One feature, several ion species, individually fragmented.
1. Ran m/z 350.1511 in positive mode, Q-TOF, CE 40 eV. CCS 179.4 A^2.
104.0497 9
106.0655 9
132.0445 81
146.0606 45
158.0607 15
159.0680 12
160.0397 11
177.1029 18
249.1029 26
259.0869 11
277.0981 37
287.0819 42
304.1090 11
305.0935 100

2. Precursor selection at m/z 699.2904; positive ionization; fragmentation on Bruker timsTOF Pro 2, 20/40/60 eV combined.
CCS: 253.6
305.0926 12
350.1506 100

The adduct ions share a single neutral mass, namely 349.1438 from 350.1511 as [M+H]+, 349.1416 from 699.2904 as [2M+H]+.
Formula	C20H19N3O3
Fragments	from the [2M+H]+ precursor, 350.1506 C20H20N3O3+; 305.0926 C18H13N2O3+
Smiles	CCNC(=O)c1cccc(NC(=O)Cn2ccc(=O)c3ccccc32)c1
